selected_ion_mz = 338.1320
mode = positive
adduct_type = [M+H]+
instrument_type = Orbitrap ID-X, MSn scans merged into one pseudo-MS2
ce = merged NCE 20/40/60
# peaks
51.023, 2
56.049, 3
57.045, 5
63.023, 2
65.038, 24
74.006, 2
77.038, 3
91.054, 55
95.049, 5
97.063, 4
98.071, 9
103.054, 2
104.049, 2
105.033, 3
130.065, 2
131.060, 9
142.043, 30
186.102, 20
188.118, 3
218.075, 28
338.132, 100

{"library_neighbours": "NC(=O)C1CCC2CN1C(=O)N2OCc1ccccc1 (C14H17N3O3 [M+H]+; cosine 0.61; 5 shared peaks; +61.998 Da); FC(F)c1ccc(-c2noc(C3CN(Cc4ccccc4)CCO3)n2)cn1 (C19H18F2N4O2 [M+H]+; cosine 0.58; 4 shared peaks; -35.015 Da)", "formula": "C19H19N3OS", "fragments": "218.075 C11H12N3S+; 186.102 C11H12N3+; 142.043 C5H8N3S+; 98.071 C4H8N3+; 91.054 C7H7+", "smiles": "Cn1c(CCc2ccccc2)nnc1SCC(=O)c1ccccc1"}
